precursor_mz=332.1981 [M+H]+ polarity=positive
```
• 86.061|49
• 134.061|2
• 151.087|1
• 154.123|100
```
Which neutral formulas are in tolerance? C18H25N3O3 (+3.7 ppm), C15H29ClF3NO (+5.6 ppm), C23H25NO (-8.4 ppm); 24 CHNOPSFCl formulas within 10 ppm
Composition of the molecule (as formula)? C18H25N3O3
Annotate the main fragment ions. 154.123 C9H16NO+, 86.061 C4H8NO+
Give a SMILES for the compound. Cc1cc(NC(=O)C2COCCN2CC2CCC2)ccc1C(N)=O
MS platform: Bruker timsTOF Pro 2
Collision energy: 40 eV
Collision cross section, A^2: 187.9
